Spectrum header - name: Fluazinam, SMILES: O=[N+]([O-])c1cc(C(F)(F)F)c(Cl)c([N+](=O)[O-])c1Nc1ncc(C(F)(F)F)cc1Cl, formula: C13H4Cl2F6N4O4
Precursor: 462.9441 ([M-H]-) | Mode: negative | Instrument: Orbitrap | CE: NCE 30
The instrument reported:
45.9929/908 [NO2-] 146.9381/22 190.9279/34 386.9512/72 397.9755/363 [C13H3ClF6N3O3-] 415.9417/999 [C13H2Cl2F6N3O2-] 462.9433/39 [C13H3Cl2F6N4O4-]
